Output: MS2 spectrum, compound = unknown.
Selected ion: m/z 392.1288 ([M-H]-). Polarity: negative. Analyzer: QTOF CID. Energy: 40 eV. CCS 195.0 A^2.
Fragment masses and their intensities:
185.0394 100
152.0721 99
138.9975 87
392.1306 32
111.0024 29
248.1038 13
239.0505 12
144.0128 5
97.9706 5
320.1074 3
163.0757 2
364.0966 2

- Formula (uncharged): C18H23N3O5S
- Report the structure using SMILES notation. CCOC(=O)c1sc(NC(=O)C(C)N2C(=O)C3CCCCC3C2=O)nc1C
